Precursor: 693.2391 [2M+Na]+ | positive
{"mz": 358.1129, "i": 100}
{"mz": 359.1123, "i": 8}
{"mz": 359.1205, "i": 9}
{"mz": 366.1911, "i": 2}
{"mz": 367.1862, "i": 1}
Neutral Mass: 335.1245
Formula: C17H16F3N3O
Instrument: Bruker timsTOF Pro 2
Collision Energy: stepped 20/40/60 eV
Ccs: 256.9
